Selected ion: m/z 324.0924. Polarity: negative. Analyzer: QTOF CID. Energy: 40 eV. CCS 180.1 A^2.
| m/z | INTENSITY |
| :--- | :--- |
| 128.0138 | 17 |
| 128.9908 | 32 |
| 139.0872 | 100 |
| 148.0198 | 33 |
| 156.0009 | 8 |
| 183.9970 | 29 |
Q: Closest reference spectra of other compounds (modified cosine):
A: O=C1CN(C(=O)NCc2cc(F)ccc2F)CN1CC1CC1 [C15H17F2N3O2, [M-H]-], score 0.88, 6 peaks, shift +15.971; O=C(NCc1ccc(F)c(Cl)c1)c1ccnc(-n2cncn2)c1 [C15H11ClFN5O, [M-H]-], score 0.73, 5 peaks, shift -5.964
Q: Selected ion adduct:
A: [M-H]-
Q: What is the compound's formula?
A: C15H17ClFN3O2
Q: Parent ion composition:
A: C15H16ClFN3O2-
Q: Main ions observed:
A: 183.9970 C8H4ClFNO-, 156.0009 C7H4ClFN-, 139.0872 C7H11N2O-, 128.9908 C6H3ClF-, 128.0138 C8H2NO-
Q: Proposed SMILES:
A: O=C1CN(C(=O)NCc2ccc(F)c(Cl)c2)CN1CC1CC1
